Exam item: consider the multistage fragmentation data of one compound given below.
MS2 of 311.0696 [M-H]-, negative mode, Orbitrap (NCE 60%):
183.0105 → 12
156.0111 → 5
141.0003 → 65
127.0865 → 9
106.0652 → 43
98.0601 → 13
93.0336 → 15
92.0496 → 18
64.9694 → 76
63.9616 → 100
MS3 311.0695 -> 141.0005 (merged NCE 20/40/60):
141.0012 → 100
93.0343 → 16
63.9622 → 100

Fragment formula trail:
C13H15N2O5S- -(C7H10N2O3)-> C6H5O2S-
Q: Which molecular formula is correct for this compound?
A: C13H16N2O5S
Q: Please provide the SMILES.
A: CNC(=O)C1CCCN1S(=O)(=O)c1ccccc1C(=O)O
